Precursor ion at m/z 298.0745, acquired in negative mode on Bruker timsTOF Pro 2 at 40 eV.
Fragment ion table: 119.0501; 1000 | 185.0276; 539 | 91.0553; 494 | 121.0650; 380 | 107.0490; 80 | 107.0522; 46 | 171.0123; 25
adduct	[M-H]-
formula	C13H17NO5S
smiles	COc1ccc(C)cc1S(=O)(=O)N1CCCC1C(=O)O
